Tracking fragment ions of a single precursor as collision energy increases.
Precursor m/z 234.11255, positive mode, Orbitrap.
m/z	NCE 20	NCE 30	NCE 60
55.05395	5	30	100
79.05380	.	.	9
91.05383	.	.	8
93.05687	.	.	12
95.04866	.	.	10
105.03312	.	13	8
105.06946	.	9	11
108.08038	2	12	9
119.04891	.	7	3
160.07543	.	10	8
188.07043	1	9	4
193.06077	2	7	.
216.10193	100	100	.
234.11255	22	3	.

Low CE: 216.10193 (C13H14NO2+) most intense. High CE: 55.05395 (C4H7+) most intense.
1. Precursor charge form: [M+H]+
2. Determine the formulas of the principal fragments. 216.10193 C13H14NO2+, 160.07543 C10H10NO+, 108.08038 C7H10N+, 105.03312 C7H5O+, 95.04866 C6H7O+, 93.05687 C6H7N+, 55.05395 C4H7+
3. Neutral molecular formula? C13H15NO3
4. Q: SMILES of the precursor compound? Cc1ccc(C(=O)O)cc1NC(=O)C1CCC1
5. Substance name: 3-[(cyclobutylcarbonyl)amino]-4-methylbenzoic acid
